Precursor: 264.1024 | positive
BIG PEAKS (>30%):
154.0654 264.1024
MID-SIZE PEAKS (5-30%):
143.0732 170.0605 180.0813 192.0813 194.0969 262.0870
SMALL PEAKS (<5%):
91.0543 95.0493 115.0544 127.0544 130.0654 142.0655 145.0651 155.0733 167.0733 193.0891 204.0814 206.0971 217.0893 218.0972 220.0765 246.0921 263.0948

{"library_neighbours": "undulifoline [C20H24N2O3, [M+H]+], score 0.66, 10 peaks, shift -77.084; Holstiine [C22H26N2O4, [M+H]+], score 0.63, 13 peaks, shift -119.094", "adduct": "[M+H]+", "candidate_formulas": "C11H19Cl2N3 (-1.8 ppm), C17H13NO2 (+1.9 ppm), C6H16ClF2N5O2 (-3.6 ppm); 11 CHNOPSFCl formulas within 5 ppm", "formula": "C17H13NO2", "name": "RV01", "smiles": "Oc1cc(O)cc(C=Cc2ccnc3ccccc23)c1", "instrument": "Orbitrap ID-X", "collision_energy": "merged NCE 20/60/75"}
